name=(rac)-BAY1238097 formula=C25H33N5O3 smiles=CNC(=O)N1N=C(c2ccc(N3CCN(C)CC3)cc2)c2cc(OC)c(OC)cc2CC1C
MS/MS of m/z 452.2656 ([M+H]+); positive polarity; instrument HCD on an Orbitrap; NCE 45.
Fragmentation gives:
58.065,100 C3H8N+|70.065,38 C4H8N+|176.071,26 C10H10NO2+|177.078,91|204.102,67 C12H14NO2+|352.203,41 C21H26N3O2+|364.167,55 C21H22N3O3+|395.246,54 C23H31N4O2+
